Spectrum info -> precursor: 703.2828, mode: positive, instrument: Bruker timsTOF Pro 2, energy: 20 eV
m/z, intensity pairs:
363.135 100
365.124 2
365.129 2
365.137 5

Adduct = [2M+Na]+
Formula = C16H24N2O4S
Precursor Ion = C32H48N4NaO8S2+
